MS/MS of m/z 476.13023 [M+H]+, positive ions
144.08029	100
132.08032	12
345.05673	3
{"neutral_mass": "475.1236", "formula": "C22H25N3O5S2", "fragments": "144.08029 C10H10N+; 132.08032 C9H10N+", "smiles": "CC(=O)Nc1ccc(S(=O)(=O)C2CS(=O)(=O)CC2NCCc2c[nH]c3ccccc23)cc1", "instrument": "Orbitrap ID-X", "collision_energy": "30% (normalized)"}
